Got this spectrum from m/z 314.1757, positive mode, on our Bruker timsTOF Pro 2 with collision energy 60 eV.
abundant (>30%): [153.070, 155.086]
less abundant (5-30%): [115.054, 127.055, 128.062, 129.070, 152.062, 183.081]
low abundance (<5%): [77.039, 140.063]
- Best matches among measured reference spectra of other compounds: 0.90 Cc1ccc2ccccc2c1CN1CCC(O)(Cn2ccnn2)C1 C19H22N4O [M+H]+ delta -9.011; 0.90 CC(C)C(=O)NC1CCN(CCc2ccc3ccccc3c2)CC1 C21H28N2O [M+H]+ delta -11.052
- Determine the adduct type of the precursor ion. [M+H]+
- Neutral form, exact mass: 313.1678
- Formulas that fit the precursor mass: C19H23NO3 (+2.0 ppm), C11H27N3O5S (+4.1 ppm), C13H25F2NO5 (-5.3 ppm), C17H20FN5 (-5.9 ppm), C14H23F4NO2 (+6.2 ppm); 27 CHNOPSFCl formulas within 10 ppm
- Top-ranked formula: C19H23NO3
- Structure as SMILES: c1cc2c(C(=O)N3CCC(O)(CO)CC3)c(C)ccc2cc1C
